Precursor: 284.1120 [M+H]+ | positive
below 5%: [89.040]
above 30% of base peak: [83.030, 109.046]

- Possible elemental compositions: C14H18FNO2S (+1.8 ppm), C11H19F2NO3S (-2.3 ppm), C13H17NO6 (-3.1 ppm), C11H16F3NO4 (+5.6 ppm), C7H15F2N7OS (+7.2 ppm); 19 CHNOPSFCl formulas within 10 ppm
- Anyone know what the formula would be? C14H18FNO2S
- Output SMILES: O=C(CS(=O)Cc1cccc(F)c1)NC1CCCC1
- Instrument: Bruker timsTOF Pro 2
- Which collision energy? 60 eV
- Collision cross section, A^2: 161.9
